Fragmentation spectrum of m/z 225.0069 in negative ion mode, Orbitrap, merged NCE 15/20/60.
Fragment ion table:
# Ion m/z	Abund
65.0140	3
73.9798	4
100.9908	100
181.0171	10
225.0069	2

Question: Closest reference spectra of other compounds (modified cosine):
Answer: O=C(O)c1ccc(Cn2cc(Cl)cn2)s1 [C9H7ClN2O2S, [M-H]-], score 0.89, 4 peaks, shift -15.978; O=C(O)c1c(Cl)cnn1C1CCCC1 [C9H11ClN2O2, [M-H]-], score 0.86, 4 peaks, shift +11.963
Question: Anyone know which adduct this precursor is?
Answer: [M-H]-
Question: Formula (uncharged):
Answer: C9H7ClN2O3
Question: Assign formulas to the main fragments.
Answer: 181.0171 C8H6ClN2O-; 100.9908 C3H2ClN2-
Question: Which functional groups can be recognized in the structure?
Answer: carboxylic acid; furan; pyrazole; aryl chloride
Question: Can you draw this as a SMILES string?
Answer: O=C(O)c1ccc(Cn2cc(Cl)cn2)o1
